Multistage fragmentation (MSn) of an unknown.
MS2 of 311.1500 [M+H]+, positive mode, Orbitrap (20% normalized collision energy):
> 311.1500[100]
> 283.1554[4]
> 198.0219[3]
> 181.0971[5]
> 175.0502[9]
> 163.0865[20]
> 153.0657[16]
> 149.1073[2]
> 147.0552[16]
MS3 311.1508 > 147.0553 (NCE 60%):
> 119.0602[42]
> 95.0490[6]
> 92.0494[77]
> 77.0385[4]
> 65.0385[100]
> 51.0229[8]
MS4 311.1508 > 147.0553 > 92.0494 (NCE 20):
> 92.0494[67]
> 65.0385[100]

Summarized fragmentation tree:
C17H19N4O2+ -(C9H12N2O)-> C8H7N2O+ -(C2HNO)-> C6H6N+
Q: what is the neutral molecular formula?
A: C17H18N4O2
Q: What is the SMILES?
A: CCn1nc(C2CC2)cc1C(=O)N1CC(=O)Nc2ccccc21
